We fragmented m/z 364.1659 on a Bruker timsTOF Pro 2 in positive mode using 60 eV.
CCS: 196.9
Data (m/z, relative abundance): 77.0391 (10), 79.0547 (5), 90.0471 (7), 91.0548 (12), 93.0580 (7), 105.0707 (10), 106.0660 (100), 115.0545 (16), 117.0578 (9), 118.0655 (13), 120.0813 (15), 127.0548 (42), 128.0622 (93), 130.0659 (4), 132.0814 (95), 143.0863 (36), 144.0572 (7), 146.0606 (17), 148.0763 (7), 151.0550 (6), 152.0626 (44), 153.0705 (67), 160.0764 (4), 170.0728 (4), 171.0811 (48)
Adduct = [M+H]+
Neutral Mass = 363.1583
Precursor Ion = C21H22N3O3+
Formula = C21H21N3O3
Rdbe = 13
Groups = amide; urea; benzene ring
Smiles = CC(Oc1cccc2ccccc12)C(=O)Nc1ccc(CNC(N)=O)cc1
